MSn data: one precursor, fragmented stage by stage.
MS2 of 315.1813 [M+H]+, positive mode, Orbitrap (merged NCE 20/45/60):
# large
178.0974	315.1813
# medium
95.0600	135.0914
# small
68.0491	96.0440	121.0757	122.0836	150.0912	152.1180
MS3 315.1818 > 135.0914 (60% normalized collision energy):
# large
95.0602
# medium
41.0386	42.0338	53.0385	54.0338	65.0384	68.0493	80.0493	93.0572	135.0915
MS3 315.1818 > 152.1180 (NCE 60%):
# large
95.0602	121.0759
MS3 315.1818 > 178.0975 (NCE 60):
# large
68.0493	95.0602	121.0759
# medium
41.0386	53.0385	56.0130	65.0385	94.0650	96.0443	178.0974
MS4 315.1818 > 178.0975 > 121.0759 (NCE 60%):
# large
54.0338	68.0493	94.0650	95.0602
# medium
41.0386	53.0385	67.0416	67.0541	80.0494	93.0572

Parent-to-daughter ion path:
C17H23N4O2+ -(C9H12N2O2)-> C8H11N2+
C17H23N4O2+ -(C9H9NO2)-> C8H14N3+
C17H23N4O2+ -(C8H11NO)-> C9H12N3O+ -(C2H3NO)-> C7H9N2+
{"formula": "C17H22N4O2", "smiles": "CCOc1ccc(NC(=O)N2CC(Cn3cc(C)cn3)C2)cc1"}
